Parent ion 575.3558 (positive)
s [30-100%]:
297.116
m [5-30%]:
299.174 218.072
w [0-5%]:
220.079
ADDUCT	[2M+Na]+
FORMULA	C16H24N2O2
PRECURSOR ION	C32H48N4NaO4+
GROUPS	amide; secondary amine; benzene ring; piperazine
SMILES	N1CCN(C(=O)Cc2ccccc2OC(C)C)C(C)C1
INSTRUMENT	Bruker timsTOF Pro 2
COLLISION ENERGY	20/40/60 eV combined
